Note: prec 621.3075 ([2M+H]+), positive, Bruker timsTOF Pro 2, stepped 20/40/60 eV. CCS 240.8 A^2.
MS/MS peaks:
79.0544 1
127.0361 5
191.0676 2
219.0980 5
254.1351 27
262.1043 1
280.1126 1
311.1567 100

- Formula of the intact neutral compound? C16H20F2N2O2
- Identity: 3-[(2,4-difluorophenyl)methyl]-3-hydroxy-N-methyl-8-azabicyclo[3.2.1]octane-8-carboxamide
- Identify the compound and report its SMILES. c1cc(CC2(O)CC3CCC(C2)N3C(=O)NC)c(F)cc1F
